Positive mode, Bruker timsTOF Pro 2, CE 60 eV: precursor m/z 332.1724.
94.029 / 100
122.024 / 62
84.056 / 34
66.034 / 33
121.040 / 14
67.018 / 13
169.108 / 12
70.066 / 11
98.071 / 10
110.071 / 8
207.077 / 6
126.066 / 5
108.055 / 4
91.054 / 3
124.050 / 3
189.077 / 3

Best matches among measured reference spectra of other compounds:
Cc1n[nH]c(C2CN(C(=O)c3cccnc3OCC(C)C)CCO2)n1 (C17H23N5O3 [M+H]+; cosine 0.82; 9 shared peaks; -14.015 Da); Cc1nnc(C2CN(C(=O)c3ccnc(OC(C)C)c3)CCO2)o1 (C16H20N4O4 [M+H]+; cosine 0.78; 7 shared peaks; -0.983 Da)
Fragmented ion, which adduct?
[M+H]+
Formula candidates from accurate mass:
C8H23ClFN9O2 (+1.2 ppm), C16H21N5O3 (+2.1 ppm), C12H25F3N3O2P (+4.5 ppm), C14H18FN9 (-5.4 ppm), C13H25N5O3S (-8.1 ppm); 35 CHNOPSFCl formulas within 10 ppm
MolecularFormula:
C16H21N5O3
Assign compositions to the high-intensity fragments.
122.024 C6H4NO2+, 121.040 C6H5N2O+, 94.029 C5H4NO+, 84.056 C3H6N3+, 66.034 C4H4N+
Compound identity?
2-(4-methyl-4H-1,2,4-triazol-3-yl)-4-[2-(propan-2-yloxy)pyridine-4-carbonyl]morpholine
Resolved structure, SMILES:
CC(C)Oc1cc(C(=O)N2CCOC(c3nncn3C)C2)ccn1
